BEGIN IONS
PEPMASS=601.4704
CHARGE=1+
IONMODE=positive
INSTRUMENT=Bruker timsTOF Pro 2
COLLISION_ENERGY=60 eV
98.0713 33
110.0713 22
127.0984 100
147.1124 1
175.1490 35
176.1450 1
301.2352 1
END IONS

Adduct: [2M+H]+
Neutral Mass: 300.2314
Precursor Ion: C36H57N8+
Fragments: 175.1490 C13H19+, 127.0984 C5H11N4+, 110.0713 C5H8N3+, 98.0713 C4H8N3+
Formula: C18H28N4
Groups: secondary amine, benzene ring
Smiles: C(C)(C)(C)c1ccc(C(C)(C)NCc2nnc(C)n2C)cc1
